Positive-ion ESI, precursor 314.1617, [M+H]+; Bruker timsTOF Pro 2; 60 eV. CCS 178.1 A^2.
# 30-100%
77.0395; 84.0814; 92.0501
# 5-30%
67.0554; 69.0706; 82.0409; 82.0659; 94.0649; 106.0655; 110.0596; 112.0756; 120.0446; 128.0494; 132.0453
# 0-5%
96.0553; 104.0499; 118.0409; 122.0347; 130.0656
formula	C16H19N5O2
fragments	112.0756 C6H10NO+, 106.0655 C7H8N+, 92.0501 C6H6N+, 84.0814 C5H10N+, 77.0395 C6H5+
diagnostic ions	84.0814 = tetrahydropyridinium (piperidine type), 77.0395 = phenyl
groups	amide; urea; benzene ring; piperidine; pyrazole
smiles	O=C(Nc1ccccc1)C1CCCN(C(=O)Nc2cn[nH]c2)C1
